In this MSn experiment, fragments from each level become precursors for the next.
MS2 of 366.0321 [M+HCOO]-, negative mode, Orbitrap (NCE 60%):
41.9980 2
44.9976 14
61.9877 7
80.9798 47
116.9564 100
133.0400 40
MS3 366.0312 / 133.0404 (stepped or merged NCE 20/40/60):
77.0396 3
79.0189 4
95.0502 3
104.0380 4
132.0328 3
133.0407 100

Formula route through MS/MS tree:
C15H13ClN3O4S-, minus C8H8ClNO3S gives C7H5N2O-
Question: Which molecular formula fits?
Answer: C14H12ClN3O2S
Question: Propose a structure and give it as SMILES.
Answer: O=C(NCCn1cc(-c2ccoc2)cn1)c1ccc(Cl)s1
